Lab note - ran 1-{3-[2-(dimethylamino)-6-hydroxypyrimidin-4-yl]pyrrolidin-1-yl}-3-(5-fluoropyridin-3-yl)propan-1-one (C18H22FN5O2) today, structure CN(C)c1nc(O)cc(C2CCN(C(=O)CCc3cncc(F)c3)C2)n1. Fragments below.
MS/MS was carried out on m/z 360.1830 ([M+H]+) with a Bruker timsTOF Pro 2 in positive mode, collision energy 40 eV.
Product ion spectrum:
- strong [>30%]: 124.0565 [C7H7FN+]	178.0977 [C9H12N3O+]	180.1138	209.1403
- medium [5-30%]: 110.0606	122.0602 [C7H8NO+]	192.1139	360.1830 [C18H23FN5O2+]
